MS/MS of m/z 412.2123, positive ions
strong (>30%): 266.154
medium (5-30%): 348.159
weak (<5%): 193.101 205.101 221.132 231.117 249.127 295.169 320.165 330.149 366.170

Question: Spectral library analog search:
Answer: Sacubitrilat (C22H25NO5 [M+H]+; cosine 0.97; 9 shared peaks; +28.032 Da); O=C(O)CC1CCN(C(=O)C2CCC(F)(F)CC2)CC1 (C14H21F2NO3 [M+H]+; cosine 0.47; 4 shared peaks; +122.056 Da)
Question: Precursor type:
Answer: [M+H]+
Question: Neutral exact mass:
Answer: 411.2046
Question: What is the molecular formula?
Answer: C24H29NO5
Question: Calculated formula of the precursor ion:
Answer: C24H30NO5+
Question: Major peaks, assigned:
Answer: 348.159 C22H22NO3+, 266.154 C18H20NO+, 249.127 C18H17O+, 221.132 C17H17+, 193.101 C15H13+
Question: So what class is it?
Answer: Benzenoids > Benzene and substituted derivatives > Biphenyls and derivatives
Question: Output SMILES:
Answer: CCOC(=O)C(C)CC(Cc1ccc(-c2ccccc2)cc1)NC(=O)CCC(=O)O
Question: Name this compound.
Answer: Sacubitril
Question: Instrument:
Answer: Orbitrap ID-X
Question: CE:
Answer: NCE 20
